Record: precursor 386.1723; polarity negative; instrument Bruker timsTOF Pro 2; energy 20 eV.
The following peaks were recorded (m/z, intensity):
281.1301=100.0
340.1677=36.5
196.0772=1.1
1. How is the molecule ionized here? [M+HCOO]-
2. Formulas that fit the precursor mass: C19H23N3O3 (+0.5 ppm), C9H21F2N9O3 (+1.6 ppm), C17H20FN7 (-6.8 ppm), C13H28ClN3O5 (+6.9 ppm), C12H28N3O6P (+7.4 ppm); 42 CHNOPSFCl formulas within 10 ppm
3. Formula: C19H23N3O3
4. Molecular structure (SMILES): NC(=O)CC1(O)CCCN(C(=O)CCc2ccc3ccccc3n2)C1
